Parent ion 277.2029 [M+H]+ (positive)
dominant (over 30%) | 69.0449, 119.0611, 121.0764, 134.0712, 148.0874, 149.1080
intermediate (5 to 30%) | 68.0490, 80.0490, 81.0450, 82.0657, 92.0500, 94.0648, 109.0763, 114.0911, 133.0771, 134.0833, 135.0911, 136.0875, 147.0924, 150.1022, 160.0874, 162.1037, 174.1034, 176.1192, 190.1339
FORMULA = C15H24N4O
FRAGMENTS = 148.0874 C8H10N3+, 121.0764 C7H9N2+, 119.0611 C7H7N2+
SMILES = c1(C2CC2)nccc(N2CC(C)N(CCO)C(C)C2)n1
INSTRUMENT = Bruker timsTOF Pro 2
COLLISION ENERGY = 60 eV
CCS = 168.4
